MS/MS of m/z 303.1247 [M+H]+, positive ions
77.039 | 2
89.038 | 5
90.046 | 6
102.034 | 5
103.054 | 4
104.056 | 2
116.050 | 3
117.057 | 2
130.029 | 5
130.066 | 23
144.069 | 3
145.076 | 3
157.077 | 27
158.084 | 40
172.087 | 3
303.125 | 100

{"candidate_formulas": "C18H14N4O (+2.2 ppm), C10H18F4N4S (-4.7 ppm), C8H20F2N6S2 (+5.1 ppm); 42 CHNOPSFCl formulas within 10 ppm", "formula": "C18H14N4O", "fragments": "158.084 C10H10N2+, 157.077 C10H9N2+, 130.029 C8H4NO+, 102.034 C7H4N+, 90.046 C7H6+, 89.038 C7H5+", "diagnostic_ions": "77.039 = phenyl", "groups": "amide, nitrile, benzene ring, imidazole", "smiles": "N#Cc1ccc(C(=O)NCc2ccc(-n3ccnc3)cc2)cc1", "instrument": "Bruker timsTOF Pro 2", "collision_energy": "20/40/60 eV combined", "ccs": "187.5"}
